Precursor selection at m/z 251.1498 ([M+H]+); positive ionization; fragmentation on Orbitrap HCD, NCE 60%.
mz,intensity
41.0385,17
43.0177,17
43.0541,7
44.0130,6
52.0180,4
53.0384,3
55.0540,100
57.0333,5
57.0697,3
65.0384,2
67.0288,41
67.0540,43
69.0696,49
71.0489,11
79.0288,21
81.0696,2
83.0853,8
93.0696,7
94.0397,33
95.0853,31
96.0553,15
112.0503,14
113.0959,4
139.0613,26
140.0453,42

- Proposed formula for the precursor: C12H19N4O2+
- Suggest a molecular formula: C12H18N4O2
- Which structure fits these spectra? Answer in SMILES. CC(Nc1ccc(C(N)=O)nn1)C1CCOCC1
